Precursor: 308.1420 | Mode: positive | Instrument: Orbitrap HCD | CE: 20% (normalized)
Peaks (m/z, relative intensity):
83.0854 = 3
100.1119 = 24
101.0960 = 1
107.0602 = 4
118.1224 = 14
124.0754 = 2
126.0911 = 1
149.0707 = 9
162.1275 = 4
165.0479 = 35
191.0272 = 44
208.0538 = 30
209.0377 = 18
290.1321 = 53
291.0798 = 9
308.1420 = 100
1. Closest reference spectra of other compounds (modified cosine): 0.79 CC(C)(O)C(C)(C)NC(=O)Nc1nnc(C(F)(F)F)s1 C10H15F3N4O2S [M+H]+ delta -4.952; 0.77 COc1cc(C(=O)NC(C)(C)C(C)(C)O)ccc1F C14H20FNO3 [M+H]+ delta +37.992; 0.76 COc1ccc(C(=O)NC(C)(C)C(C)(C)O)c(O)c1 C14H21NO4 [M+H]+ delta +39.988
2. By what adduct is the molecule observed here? [M+H]+
3. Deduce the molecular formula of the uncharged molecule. C15H21N3O2S
4. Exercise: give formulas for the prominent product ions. 290.1321 C15H20N3OS+; 191.0272 C9H7N2OS+; 165.0479 C8H9N2S+
5. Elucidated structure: Cc1nc(-c2c[nH]c(C(=O)NC(C)(C)C(C)(C)O)c2)cs1
